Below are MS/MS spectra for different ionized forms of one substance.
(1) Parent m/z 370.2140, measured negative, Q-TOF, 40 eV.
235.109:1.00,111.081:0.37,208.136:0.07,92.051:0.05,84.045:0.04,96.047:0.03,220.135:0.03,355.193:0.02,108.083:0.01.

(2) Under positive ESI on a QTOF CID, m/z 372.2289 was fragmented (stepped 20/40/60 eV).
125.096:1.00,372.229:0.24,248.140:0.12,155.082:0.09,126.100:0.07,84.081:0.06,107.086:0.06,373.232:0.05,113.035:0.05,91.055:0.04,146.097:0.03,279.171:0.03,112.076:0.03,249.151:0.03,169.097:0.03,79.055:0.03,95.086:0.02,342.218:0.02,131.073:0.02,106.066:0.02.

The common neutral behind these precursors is 371.2213 from 370.2140 as [M-H]-; 371.2216 from 372.2289 as [M+H]+.
1. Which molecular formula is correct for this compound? C21H29N3O3
2. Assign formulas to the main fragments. from the [M-H]- precursor, 235.109 C12H15N2O3-, 208.136 C12H18NO2-, 111.081 C7H11O-, 92.051 C6H6N-, 84.045 C4H6NO-
3. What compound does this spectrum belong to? 1-methyl-1-(2-oxo-1-phenylpiperidin-3-yl)-3-{[2-(prop-1-en-2-yl)oxolan-3-yl]methyl}urea
4. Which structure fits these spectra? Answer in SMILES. O=C1C(N(C)C(=O)NCC2CCOC2C(=C)C)CCCN1c1ccccc1
